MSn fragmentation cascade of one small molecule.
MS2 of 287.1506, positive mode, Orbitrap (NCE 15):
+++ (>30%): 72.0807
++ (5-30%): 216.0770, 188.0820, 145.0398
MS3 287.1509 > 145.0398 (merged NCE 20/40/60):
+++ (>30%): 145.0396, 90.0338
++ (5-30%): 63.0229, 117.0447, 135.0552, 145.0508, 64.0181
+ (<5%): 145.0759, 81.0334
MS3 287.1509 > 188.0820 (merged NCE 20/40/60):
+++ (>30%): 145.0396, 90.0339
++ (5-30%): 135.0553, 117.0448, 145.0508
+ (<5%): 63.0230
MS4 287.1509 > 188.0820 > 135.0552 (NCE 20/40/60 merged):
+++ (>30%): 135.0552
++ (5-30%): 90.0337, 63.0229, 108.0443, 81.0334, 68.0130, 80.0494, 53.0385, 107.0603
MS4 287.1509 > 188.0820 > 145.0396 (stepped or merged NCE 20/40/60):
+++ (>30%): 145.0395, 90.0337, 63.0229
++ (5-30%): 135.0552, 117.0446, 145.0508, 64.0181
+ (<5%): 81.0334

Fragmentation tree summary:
C15H19N4O2+ -(C7H14N2O)-> C8H5N2O+
C15H19N4O2+ -(C5H9NO)-> C10H10N3O+ -(C3H3N)-> C7H7N2O+
C15H19N4O2+ -(C5H9NO)-> C10H10N3O+ -(C2H5N)-> C8H5N2O+
1. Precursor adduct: [M+H]+
2. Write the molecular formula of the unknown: C15H18N4O2
3. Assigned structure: CC(NC(=O)c1ccc2cn[nH]c2c1)C(=O)N1CCCC1
4. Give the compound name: N-[1-oxo-1-(pyrrolidin-1-yl)propan-2-yl]-1H-indazole-6-carboxamide
